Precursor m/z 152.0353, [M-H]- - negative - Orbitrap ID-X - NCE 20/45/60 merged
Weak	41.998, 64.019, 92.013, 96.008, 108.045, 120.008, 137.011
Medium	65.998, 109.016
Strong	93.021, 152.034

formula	C7H7NO3
smiles	COC(=O)c1ccc(O)cn1
